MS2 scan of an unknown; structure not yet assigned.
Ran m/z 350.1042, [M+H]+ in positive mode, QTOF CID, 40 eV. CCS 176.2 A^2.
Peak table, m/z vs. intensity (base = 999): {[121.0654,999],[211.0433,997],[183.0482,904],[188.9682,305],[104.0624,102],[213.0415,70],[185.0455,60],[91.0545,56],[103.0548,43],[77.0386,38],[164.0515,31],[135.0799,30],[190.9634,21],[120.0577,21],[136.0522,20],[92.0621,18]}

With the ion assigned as [M+H]+, the free molecule has mass 350.1042 - 1.0073 = 349.0969.
89 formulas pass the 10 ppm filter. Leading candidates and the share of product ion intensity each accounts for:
C17H16FNO6 +2.2 ppm, 99%
C15H18F3NO3S +2.8 ppm, 99%
C15H21F2NO2S2 -3.6 ppm, 100%
C11H17F2N7S2 +4.1 ppm, 99%
The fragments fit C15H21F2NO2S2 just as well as C15H18F3NO3S, but the true formula is C15H18F3NO3S (+2.8 ppm, RDBE 6).
Working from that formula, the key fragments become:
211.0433 C10H11O3S+, loss of C5H8F3N
104.0624 C8H8+, loss of C7H11F3NO3S
103.0548 C8H7+, loss of C7H12F3NO3S
77.0386 C6H5+, loss of C9H14F3NO3S; phenyl
Annotation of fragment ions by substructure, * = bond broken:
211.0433 *C(=O)c1cc(S(C)(=O)=O)cc(C)c1C
104.0624 *c1cc(*)c(C)c(C)c1
103.0548 *c1cc(*)c(C)c(C)c1
Match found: C15H18F3NO3S / c1(C(=O)N(CC(F)(F)F)C2CC2)cc(S(C)(=O)=O)cc(C)c1C
